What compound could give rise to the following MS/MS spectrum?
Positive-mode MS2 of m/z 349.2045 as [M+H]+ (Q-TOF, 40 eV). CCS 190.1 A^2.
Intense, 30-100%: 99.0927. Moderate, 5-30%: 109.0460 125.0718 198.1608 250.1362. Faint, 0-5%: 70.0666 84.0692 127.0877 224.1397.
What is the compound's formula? C18H25FN4O2. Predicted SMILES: c1cc(F)ccc1CNC(=O)N1CCN(CC(=O)N2CCCC2)CC1. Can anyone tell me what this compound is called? N-[(4-fluorophenyl)methyl]-4-[2-oxo-2-(pyrrolidin-1-yl)ethyl]piperazine-1-carboxamide.
